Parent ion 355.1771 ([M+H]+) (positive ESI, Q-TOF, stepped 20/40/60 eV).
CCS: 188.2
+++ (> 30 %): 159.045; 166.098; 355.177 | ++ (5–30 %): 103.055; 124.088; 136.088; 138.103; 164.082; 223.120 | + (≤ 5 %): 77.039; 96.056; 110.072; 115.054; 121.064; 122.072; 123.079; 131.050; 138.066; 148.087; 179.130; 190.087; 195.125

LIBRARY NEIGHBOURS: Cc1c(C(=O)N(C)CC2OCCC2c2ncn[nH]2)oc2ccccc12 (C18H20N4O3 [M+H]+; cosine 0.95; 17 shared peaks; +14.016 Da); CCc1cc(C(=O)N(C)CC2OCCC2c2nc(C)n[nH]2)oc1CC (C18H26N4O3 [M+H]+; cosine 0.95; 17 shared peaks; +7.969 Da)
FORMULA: C19H22N4O3
PRECURSOR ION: C19H23N4O3+
GROUPS: amide, benzene ring, furan
SMILES: Cc1n[nH]c(C2CCOC2CN(C)C(=O)c2oc3ccccc3c2C)n1
